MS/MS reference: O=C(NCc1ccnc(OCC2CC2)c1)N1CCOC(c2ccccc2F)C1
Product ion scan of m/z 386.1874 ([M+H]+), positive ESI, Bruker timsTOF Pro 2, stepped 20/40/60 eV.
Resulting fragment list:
> 30 %: 332.1418, 182.0985, 386.1875. 5–30 %: 151.0508, 164.0879, 138.0720, 109.0459, 137.0655. ≤ 5 %: 123.0607, 136.0565, 118.0659, 135.0552, 133.0408, 103.0551, 205.0975, 147.0613, 208.0777.
